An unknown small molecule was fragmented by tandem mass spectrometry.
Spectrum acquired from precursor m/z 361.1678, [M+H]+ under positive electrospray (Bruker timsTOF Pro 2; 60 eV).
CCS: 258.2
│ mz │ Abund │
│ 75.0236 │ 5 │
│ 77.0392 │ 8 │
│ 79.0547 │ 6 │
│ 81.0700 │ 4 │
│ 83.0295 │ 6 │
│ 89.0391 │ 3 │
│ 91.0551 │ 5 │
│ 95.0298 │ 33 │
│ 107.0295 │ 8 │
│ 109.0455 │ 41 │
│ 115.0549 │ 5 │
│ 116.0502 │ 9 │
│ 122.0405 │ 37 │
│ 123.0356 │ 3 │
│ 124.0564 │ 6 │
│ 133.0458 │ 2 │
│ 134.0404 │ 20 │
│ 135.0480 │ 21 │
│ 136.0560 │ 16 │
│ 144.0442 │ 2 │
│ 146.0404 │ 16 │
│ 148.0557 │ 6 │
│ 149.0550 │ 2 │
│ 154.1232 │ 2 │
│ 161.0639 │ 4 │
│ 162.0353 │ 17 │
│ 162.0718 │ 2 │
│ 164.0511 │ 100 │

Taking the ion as [M+H]+, the neutral mass is 361.1678 - 1.0073 = 360.1605 Da.
Of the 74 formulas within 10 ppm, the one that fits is C18H21FN4O3 (+2.1 ppm, RDBE 10).
Breaking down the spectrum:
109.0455 C7H6F+, loss of C11H16N4O3; fluorobenzyl
95.0298 C6H4F+, loss of C12H18N4O3
89.0391 C7H5+, loss of C11H17FN4O3
81.0700 C6H9+, loss of C12H13FN4O3
79.0547 C6H7+, loss of C12H15FN4O3
Fragment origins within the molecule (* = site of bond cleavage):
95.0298 *c1ccc(F)cc1
79.0547 *c1ccc(*)cc1
All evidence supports C18H21FN4O3 with the connectivity O=C(c1cn(-c2ccc(F)cc2)nn1)N1CCOCC2(CCOCC2)C1.
